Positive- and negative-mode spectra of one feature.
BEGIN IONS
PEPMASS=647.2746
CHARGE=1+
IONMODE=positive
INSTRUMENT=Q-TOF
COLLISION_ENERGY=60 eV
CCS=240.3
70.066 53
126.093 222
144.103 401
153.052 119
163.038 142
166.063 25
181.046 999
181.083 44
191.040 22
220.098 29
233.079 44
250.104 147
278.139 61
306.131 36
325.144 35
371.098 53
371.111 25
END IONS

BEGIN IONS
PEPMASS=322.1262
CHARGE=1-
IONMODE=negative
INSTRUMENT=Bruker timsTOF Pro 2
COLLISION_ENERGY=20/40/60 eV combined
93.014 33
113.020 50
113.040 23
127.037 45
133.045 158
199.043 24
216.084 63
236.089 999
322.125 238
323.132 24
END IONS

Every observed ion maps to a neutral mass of 323.1337 from 647.2746 as [2M+H]+, 323.1335 from 322.1262 as [M-H]-.
{"formula": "C17H19F2NO3", "fragments": "from the [2M+H]+ precursor, 250.104 C14H14F2NO+; 181.046 C10H7F2O+; 144.103 C7H14NO2+; 126.093 C7H12NO+; 70.066 C4H8N+", "smiles": "CC(CN(C(=O)C1CC1c1cccc(F)c1F)C1CC1)C(=O)O"}
